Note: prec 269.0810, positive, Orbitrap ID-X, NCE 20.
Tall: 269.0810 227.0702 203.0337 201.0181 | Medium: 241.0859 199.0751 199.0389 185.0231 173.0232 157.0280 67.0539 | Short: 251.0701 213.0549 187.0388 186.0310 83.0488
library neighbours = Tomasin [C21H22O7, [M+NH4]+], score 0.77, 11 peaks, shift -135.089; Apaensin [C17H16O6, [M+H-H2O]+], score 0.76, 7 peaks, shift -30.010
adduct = [M+H-H2O]+
neutral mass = 286.0841
candidate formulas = C7H16FN4O5P (+0.2 ppm), C16H14O5 (+0.6 ppm), C7H16F2N6S2 (-1.1 ppm), C9H14N6O3S (-1.8 ppm); 19 CHNOPSFCl formulas within 5 ppm
formula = C16H14O5
fragments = 227.0702 C14H11O3+, 203.0337 C11H7O4+, 201.0181 C11H5O4+
smiles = C(Oc1c2occc2cc2ccc(=O)oc12)C1OC1(C)C
name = Heraclenin
reported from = Prangos uloptera, Ammi majus, Stauranthus perforatus, Phebalium filifolium and others
